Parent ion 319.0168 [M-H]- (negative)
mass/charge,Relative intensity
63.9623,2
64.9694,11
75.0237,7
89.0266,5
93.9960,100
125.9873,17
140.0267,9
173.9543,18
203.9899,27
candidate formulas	C11H13ClN2O5S (+2.2 ppm), C10H13N2O6PS (+2.8 ppm), C13H14Cl2O5 (+7.0 ppm); 100 CHNOPSFCl formulas within 10 ppm
formula	C11H13ClN2O5S
precursor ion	C11H12ClN2O5S-
fragments	203.9899 C7H7ClNO2S-; 173.9543 C6H3ClO2S-; 93.9960 CH4NO2S-
smiles	CN(CCC(=O)O)S(=O)(=O)c1cc(Cl)cc(C(N)=O)c1
name	3-(N-methyl-3-carbamoyl-5-chlorobenzenesulfonamido)propanoic acid
instrument	Bruker timsTOF Pro 2
collision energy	60 eV
ccs	162.1
